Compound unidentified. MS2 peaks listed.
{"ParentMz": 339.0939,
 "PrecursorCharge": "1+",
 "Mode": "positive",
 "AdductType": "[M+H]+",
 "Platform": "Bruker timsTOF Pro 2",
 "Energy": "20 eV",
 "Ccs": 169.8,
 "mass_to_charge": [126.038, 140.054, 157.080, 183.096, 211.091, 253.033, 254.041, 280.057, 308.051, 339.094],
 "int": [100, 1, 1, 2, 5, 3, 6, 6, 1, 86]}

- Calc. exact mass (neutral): 338.0856
- Report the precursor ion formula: C16H20ClN2O2S+
- Annotate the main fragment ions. 126.038 C6H8NS+
- Assign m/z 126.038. C6H8NS+
- Going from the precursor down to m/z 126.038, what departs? C10H12ClNO2
- Assigned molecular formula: C16H19ClN2O2S
- What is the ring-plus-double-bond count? 8
- List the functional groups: amide, benzene ring, thiazole, aryl chloride
- Putative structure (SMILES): CCc1nc(CN(C)C(=O)C(C)Oc2cccc(Cl)c2)cs1
